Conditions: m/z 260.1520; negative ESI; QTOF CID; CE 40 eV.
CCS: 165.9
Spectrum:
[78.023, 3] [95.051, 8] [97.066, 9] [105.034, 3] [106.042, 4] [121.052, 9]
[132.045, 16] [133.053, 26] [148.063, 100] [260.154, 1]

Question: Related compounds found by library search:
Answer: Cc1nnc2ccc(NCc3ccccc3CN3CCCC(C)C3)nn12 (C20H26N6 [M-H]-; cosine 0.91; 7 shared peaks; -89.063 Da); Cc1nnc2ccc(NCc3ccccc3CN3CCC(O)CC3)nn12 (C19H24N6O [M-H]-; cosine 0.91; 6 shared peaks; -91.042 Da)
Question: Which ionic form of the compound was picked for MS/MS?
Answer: [M-H]-
Question: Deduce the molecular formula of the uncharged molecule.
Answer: C13H19N5O
Question: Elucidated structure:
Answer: Cc1nnc2ccc(NCC3CCCCC3O)nn12
